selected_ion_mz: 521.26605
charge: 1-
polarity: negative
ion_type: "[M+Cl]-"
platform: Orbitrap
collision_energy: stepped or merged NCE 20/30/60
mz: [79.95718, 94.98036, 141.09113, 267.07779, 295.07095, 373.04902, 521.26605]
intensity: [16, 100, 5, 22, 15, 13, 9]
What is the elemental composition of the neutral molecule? C29H42O6
Q: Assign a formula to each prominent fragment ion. 141.09113 C8H13O2-
What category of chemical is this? Steroids and steroid derivatives / Pregnane steroids
So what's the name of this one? Hydrocortisone cypionate
Which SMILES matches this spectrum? CC12CCC(=O)C=C1CCC1C2C(O)CC2(C)C1CCC2(O)C(=O)COC(=O)CCC1CCCC1
